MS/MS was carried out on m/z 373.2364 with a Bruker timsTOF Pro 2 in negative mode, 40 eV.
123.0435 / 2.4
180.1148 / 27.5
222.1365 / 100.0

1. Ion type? [M-H]-
2. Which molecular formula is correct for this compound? C19H30N6O2
3. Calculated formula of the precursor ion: C19H29N6O2-
4. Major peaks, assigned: 222.1365 C10H16N5O-; 180.1148 C9H14N3O-
5. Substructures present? tertiary amine; urea; pyrrolidine; pyrimidine
6. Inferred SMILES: CN(Cc1cc(=O)[nH]c(N)n1)C1CCN(C(=O)NCC2(C3CC3)CCC2)C1
